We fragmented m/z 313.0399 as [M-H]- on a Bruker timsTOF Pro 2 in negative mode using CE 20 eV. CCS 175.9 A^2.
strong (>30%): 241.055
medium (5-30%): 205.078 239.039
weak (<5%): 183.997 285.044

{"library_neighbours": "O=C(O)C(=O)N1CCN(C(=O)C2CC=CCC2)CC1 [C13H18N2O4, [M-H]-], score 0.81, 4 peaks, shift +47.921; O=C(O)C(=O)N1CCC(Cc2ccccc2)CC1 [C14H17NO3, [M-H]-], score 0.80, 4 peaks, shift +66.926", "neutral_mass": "314.0470", "formula": "C13H12ClFN2O4", "rdbe": "8", "smiles": "O=C(O)C(=O)N1CCN(C(=O)c2ccc(F)c(Cl)c2)CC1"}
